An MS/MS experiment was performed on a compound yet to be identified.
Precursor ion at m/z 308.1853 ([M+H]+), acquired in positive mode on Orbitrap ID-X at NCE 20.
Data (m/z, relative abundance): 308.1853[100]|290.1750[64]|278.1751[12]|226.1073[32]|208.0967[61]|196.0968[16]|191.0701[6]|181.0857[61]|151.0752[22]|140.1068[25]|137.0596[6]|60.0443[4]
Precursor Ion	C17H26NO4+
Fragments	290.1750 C17H24NO3+, 226.1073 C11H16NO4+, 208.0967 C11H14NO3+, 181.0857 C10H13O3+, 140.1068 C8H14NO+
Neutral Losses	H2O (water) to 290.1750
Formula	C17H25NO4
Rdbe	6
Smiles	CCOc1cc(CO)ccc1OCC(=O)NC1CCCCC1
